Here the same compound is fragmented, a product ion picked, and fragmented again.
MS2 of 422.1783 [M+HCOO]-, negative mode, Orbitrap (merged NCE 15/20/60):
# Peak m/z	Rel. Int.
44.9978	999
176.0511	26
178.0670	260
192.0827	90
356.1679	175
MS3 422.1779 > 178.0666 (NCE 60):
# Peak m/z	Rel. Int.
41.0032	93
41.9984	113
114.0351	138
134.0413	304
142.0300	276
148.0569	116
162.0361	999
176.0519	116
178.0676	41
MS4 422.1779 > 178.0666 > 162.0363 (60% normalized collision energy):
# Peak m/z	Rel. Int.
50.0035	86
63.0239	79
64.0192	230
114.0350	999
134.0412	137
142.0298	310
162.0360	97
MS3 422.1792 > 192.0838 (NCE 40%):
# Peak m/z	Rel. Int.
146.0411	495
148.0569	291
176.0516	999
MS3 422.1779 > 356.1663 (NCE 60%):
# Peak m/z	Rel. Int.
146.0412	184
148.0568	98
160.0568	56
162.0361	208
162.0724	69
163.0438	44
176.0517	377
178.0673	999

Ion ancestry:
C22H26F2NO5- -(CH3FO2)-> C21H23FNO3-
{"formula": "C21H25F2NO3", "smiles": "CC(C)Oc1ccc(C(O)CNC(=O)CC(C)c2ccc(F)cc2F)cc1"}
